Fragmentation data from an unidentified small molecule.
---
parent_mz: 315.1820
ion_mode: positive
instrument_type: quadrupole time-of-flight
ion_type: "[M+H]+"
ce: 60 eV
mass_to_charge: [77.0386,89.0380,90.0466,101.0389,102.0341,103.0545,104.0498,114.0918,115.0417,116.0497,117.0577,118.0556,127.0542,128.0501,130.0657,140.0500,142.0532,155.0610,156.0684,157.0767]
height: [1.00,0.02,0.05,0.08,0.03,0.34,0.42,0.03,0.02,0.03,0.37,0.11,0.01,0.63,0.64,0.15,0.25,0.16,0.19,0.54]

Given [M+H]+, one obtains M = 315.1820 - 1.0073 = 314.1747 Da.
Formula: C17H22N4O2, +1.4 ppm, RDBE 9 (one of 28 candidates at 10 ppm).
Diagnostic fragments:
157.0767 C10H9N2+, loss of C7H14N2O2
156.0684 C10H8N2+, loss of C7H15N2O2
142.0532 C9H6N2+, loss of C8H17N2O2
128.0501 C9H6N+, loss of C8H17N3O2
77.0386 C6H5+, loss of C11H18N4O2; phenyl
Conclusion: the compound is COCC1(C(N)=O)CCCN1Cc1cnn(-c2ccccc2)c1, formula C17H22N4O2.
